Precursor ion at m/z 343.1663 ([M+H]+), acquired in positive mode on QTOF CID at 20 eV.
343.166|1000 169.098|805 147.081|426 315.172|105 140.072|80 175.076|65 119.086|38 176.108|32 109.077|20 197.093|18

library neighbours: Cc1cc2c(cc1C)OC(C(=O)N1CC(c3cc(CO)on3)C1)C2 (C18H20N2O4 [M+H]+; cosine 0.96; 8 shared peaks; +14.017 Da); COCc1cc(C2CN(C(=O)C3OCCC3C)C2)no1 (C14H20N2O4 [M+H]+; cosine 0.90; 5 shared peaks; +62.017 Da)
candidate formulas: C22H21F3 (-1.5 ppm), C16H29ClF2OS (-1.6 ppm), C19H22N2O4 (+3.1 ppm), C17H19FN6O (-4.1 ppm); 55 CHNOPSFCl formulas within 10 ppm
formula: C19H22N2O4
fragments: 315.172 C18H23N2O3+; 176.108 C11H14NO+; 175.076 C11H11O2+; 169.098 C8H13N2O2+; 147.081 C10H11O+; 140.072 C7H10NO2+; 119.086 C9H11+
smiles: COCc1cc(C2CN(C(=O)C3Cc4cc(C)c(C)cc4O3)C2)no1
